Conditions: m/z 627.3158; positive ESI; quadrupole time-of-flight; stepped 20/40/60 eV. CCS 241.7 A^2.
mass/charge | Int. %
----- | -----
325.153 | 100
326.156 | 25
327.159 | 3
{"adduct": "[2M+Na]+", "formula": "C17H22N2O3"}
